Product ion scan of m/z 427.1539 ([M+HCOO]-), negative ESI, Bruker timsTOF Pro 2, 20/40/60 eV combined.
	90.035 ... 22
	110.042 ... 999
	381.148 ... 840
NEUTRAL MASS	382.1554
FORMULA	C19H19FN6O2
SMILES	c1ccnc(N2CCC(NC(=O)Nc3ccc(F)cc3)C2)c1-c1nc(C)no1
